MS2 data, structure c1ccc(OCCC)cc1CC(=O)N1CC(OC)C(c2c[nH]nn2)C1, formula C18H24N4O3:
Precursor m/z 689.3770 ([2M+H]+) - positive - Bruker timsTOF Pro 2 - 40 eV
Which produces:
#1 Mz: 109.0759 intensity: 3
#2 Mz: 169.1089 intensity: 16 ann: C7H13N4O+
#3 Mz: 345.1924 intensity: 100 ann: C18H25N4O3+
CCS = 260.6
